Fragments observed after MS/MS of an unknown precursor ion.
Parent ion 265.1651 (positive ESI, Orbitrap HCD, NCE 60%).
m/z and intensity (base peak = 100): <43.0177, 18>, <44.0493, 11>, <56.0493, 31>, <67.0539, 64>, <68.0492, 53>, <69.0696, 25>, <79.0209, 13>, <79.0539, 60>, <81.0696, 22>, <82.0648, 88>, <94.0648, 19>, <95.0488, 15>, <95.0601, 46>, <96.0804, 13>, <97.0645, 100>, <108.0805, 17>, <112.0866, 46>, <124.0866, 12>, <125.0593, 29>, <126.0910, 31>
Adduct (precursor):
[M+H]+
State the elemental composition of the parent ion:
C13H21N4O2+
Peak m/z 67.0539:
C5H7+
What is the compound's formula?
C13H20N4O2
Does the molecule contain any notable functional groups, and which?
amide; secondary amine; pyrrolidine; pyrazole
Please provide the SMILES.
Cc1c(NC(=O)C23CNCC2CCOC3)cnn1C
